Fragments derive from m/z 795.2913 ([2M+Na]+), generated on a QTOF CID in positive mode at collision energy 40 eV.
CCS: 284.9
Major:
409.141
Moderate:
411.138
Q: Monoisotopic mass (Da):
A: 386.1510
Q: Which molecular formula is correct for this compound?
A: C20H23ClN4O2
Q: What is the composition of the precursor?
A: C40H46Cl2N8NaO4+
